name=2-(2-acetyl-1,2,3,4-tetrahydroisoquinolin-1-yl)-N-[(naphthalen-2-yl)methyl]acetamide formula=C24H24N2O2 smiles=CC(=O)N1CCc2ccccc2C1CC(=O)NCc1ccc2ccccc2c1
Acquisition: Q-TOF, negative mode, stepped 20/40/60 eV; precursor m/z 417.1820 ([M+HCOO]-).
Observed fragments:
m_z = [155.0853, 188.1079, 198.0918, 312.1395, 329.1659, 371.1757]
relInt = [23, 6, 38, 3, 22, 100]
CCS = 202.7
